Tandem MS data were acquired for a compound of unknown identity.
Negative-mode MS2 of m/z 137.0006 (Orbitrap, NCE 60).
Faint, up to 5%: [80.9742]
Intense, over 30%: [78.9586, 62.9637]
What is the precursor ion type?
[M-H]-
Mass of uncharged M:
138.0082
The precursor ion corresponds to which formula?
C3H6O4P-
Which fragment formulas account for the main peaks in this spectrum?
80.9742 H2O3P-, 78.9586 O3P-, 62.9637 O2P-
Give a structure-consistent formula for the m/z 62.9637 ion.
O2P-
What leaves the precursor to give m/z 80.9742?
C3H4O
What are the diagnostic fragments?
78.9586 = metaphosphate
Chemical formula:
C3H7O4P
Rings/DBs:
1
How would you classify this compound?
Organic acids and derivatives > Organic phosphonic acids and derivatives > Organic phosphonic acids
Annotated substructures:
epoxide
Name:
Fosfomycin
Proposed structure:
CC1OC1P(=O)(O)O
Producer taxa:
Streptomyces wedmorensis, Streptomyces fradiae, Pseudomonas syringae, among others
